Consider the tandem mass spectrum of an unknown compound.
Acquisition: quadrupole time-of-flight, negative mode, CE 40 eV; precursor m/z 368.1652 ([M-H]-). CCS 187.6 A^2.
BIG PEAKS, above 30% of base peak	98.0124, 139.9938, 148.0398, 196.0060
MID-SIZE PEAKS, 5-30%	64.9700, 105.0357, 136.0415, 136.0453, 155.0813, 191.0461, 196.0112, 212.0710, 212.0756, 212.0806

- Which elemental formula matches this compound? C17H27N3O4S
- Proper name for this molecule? 2-{N-tert-butyl-1-[4-(diethylsulfamoyl)phenyl]formamido}acetamide
- What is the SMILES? CCN(CC)S(=O)(=O)c1ccc(C(=O)N(CC(N)=O)C(C)(C)C)cc1
